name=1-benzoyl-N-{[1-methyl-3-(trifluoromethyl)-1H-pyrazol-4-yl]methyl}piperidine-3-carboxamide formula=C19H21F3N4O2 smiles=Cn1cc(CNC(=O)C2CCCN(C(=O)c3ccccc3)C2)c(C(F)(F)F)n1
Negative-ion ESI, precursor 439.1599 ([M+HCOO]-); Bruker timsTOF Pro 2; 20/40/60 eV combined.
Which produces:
<pre>
393.154 [100]
260.102 [21]
149.033 [12]
204.039 [7]
188.108 [4]
272.102 [3]
120.045 [3]
439.158 [2]
</pre>
